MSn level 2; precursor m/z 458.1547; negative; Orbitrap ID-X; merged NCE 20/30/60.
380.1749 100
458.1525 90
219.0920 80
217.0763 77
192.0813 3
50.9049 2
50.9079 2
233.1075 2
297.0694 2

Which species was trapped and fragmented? [M-H]-. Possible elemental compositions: C26H25N3O3S (+0.7 ppm), C19H31ClN5O2PS (-1.1 ppm), C23H26FN3O4S (-1.8 ppm), C13H30ClF4N7S2 (-2.0 ppm), C14H25F3N7O5P (+2.8 ppm); 119 CHNOPSFCl formulas within 5 ppm. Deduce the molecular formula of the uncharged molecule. C26H25N3O3S. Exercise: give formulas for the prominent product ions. 219.0920 C15H11N2-, 217.0763 C15H9N2-. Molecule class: Phenylquinolines. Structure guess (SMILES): CCC(NC(=O)c1c(NS(C)(=O)=O)c(-c2ccccc2)nc2ccccc12)c1ccccc1. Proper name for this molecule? Pavinetant.
